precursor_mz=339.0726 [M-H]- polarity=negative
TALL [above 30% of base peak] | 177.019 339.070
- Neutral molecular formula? C15H16O9
- Write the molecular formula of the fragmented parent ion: C15H15O9-
- Can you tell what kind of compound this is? Coumarins and derivatives / Coumarin glycosides
- Origin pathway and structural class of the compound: Shikimates and Phenylpropanoids / Coumarins
- Can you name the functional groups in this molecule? phenol, alcohol, glycoside, benzene ring
- Output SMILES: O=c1ccc2cc(OC3OC(CO)C(O)C(O)C3O)c(O)cc2o1
- Substance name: Esculin
- Which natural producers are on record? Fraxinus ornus, Fraxinus longicuspis and 18 more
- Which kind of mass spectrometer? Orbitrap ID-X
- CE: NCE 20%
